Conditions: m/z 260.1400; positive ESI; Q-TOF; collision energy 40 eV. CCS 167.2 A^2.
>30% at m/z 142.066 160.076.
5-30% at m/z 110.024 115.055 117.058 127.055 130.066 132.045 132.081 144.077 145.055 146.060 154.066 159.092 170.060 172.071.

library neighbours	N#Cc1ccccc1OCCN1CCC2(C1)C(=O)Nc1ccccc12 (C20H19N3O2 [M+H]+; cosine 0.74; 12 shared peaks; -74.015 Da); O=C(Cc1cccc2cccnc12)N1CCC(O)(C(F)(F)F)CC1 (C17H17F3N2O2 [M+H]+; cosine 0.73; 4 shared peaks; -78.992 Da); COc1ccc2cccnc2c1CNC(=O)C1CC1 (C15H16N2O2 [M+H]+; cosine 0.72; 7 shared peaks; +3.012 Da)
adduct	[M+H]+
neutral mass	259.1321
candidate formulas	C11H18FN3O3 (-1.9 ppm), C14H17N3O2 (+2.5 ppm), C13H22ClNO2 (-4.6 ppm); 12 CHNOPSFCl formulas within 10 ppm
formula	C14H17N3O2
fragments	160.076 C10H10NO+, 146.060 C9H8NO+, 130.066 C9H8N+, 115.055 C9H7+, 110.024 C5H4NO2+
smiles	CCNCc1cccc(NC(=O)c2ncoc2C)c1
